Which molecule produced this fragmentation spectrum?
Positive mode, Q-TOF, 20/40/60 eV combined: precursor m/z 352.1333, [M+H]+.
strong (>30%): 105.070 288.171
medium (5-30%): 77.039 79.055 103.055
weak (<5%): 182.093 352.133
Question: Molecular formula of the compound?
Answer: C16H21N3O4S
Question: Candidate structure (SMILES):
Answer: Cc1cccc(CS(=O)(=O)NCC2CCC(c3nc(C)no3)O2)c1
Question: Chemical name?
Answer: N-{[(2R,5S)-5-(3-methyl-1,2,4-oxadiazol-5-yl)oxolan-2-yl]methyl}-1-(3-methylphenyl)methanesulfonamide
